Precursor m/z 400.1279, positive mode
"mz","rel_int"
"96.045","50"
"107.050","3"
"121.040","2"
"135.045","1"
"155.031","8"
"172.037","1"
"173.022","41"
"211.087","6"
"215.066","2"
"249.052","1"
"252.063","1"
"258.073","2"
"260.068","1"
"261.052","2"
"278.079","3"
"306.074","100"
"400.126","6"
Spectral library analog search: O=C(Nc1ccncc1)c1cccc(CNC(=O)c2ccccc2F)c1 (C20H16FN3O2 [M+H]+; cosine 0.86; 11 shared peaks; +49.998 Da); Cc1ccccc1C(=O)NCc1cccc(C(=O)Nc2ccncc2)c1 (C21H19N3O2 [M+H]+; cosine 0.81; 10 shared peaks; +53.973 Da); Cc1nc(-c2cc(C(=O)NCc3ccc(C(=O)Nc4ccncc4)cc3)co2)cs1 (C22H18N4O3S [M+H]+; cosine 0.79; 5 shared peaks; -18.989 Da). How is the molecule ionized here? [M+H]+. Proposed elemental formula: C21H16F3N3O2. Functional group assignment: amide; benzene ring; pyridine; trifluoromethyl. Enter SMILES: O=C(NCc1cccc(C(=O)Nc2ccncc2)c1)c1cccc(C(F)(F)F)c1. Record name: N-({3-[(pyridin-4-yl)carbamoyl]phenyl}methyl)-3-(trifluoromethyl)benzamide. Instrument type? Bruker timsTOF Pro 2. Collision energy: 40 eV. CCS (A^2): 195.3.
